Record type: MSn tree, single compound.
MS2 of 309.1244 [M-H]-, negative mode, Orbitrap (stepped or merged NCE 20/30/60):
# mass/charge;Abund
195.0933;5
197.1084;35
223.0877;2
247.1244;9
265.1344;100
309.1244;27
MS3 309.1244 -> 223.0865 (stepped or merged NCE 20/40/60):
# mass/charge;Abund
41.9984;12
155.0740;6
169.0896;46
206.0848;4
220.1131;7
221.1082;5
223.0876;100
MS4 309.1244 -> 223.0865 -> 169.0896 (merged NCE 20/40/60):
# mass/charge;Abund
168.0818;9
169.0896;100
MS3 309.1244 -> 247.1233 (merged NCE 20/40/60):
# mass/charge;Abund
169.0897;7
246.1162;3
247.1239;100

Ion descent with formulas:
C18H17N2O3- -(C4H6O2)-> C14H11N2O- -(C2NO)-> C12H11N-
C18H17N2O3- -(CH2O3)-> C17H15N2-
formula	C18H18N2O3
smiles	c1ccnc(Cc2ccc(C)c(NC(=O)C3(C(=O)O)CC3)c2)c1
